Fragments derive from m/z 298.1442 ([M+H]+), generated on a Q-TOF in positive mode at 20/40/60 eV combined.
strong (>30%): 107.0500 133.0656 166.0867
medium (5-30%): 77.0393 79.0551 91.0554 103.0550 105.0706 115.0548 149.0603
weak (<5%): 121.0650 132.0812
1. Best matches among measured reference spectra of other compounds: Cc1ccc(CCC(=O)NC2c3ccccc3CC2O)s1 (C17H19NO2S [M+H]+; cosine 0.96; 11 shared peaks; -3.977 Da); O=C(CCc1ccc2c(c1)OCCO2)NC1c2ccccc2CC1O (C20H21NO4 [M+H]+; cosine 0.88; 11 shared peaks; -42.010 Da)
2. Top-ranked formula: C18H19NO3
3. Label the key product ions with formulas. 166.0867 C9H12NO2+; 133.0656 C9H9O+; 107.0500 C7H7O+
4. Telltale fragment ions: 107.0500 = hydroxybenzyl, 91.0554 = benzyl/tropylium, 77.0393 = phenyl
5. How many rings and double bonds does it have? 10
6. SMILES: O=C(CCc1ccc(O)cc1)NC1c2ccccc2CC1O
